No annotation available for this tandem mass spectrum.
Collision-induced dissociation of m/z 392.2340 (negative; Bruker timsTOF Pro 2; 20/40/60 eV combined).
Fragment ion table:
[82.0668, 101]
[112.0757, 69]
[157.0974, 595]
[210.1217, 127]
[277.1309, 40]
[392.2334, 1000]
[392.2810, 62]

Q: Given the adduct [M-H]-, what is the neutral mass? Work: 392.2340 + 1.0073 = 393.2413 Da.
Candidate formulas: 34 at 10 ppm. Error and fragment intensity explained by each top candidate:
C16H35N5O4S +0.8 ppm, 100%
C24H31N3O2 -0.9 ppm, 100%
C17H31N9S -2.6 ppm, 96%
C17H36N3O5P +5.1 ppm, 100%
C16H32FN5O5 +6.4 ppm, 100%
Equal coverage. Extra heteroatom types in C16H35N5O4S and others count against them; C24H31N3O2 stands (-0.9 ppm, RDBE 11).
Top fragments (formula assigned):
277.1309 C18H17N2O-, loss of C6H13NO
210.1217 C10H16N3O2-, loss of C14H14
157.0974 C7H13N2O2-, loss of C17H17N
112.0757 C6H10NO-, loss of C18H20N2O
82.0668 C5H8N-, loss of C19H22N2O2
Annotated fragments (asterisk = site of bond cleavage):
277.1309 *C(=O)NC1CN(Cc2ccccc2)CC1c1ccccc1
157.0974 *NC(=O)N1CCCC1CCO
112.0757 *N1CCCC1CCO
82.0668 *CC1CCCN1*
Pretty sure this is O=C(NC1CN(Cc2ccccc2)CC1c1ccccc1)N1CCCC1CCO - formula checks out as C24H31N3O2.
